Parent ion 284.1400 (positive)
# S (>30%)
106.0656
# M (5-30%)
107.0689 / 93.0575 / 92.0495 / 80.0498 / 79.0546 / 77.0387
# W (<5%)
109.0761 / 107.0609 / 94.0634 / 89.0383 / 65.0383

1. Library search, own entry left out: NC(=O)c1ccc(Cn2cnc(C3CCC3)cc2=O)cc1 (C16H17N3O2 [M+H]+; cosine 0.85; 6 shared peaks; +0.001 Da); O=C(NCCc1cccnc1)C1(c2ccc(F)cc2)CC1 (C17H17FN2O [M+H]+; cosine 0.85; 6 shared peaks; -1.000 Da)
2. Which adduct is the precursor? [M+H]+
3. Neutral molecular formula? C16H17N3O2
4. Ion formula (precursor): C16H18N3O2+
5. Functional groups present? amide, benzene ring, pyridine
6. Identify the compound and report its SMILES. CC(=O)Nc1ccc(CC(=O)NCc2ccncc2)cc1
7. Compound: 2-(4-acetamidophenyl)-N-[(pyridin-4-yl)methyl]acetamide
8. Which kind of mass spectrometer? Bruker timsTOF Pro 2
9. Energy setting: 60 eV
10. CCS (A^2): 156.5
